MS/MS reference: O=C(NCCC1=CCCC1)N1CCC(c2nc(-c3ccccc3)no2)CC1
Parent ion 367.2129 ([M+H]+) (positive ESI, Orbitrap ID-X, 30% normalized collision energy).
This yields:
m/z: 84.0808 95.0856 110.0601 112.0757 145.0398 186.0663 228.1135 230.1292 256.1083 273.1351 274.1190
Abund: 3 10 2 14 50 4 15 13 100 7 6
